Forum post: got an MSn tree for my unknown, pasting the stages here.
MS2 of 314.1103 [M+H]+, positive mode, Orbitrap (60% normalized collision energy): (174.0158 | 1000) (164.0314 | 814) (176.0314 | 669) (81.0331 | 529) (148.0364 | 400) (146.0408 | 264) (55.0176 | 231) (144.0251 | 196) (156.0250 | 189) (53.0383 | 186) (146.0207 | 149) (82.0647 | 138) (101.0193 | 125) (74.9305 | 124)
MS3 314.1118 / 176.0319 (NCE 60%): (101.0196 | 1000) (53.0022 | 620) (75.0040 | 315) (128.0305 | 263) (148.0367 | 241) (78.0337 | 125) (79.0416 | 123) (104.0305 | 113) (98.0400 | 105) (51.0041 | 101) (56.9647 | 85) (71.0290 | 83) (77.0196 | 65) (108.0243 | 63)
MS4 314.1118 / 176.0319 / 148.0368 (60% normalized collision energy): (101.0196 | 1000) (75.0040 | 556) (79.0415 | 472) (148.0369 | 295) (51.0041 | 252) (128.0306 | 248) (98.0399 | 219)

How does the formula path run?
C14H15F3N3O2+, minus C7H10N2O gives C7H5F3NO+, minus CO gives C6H5F3N+
formula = C14H14F3N3O2
smiles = O=C1CC2(CCN(C(=O)c3cncc(C(F)(F)F)c3)C2)CN1
